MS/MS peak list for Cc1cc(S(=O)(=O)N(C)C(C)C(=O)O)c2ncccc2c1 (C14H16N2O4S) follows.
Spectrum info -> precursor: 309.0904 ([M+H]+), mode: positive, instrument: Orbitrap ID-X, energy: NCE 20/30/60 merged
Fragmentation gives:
56.0494 / 4; 58.0650 / 8; 102.0549 / 3; 115.0541 / 21; 134.0599 / 4; 141.0573 / 14; 142.0651 / 100; 143.0730 / 2; 160.0758 / 9; 162.0373 / 4; 190.0323 / 2; 206.0272 / 31; 208.0428 / 33; 224.0379 / 17; 263.0849 / 27; 309.0901 / 39
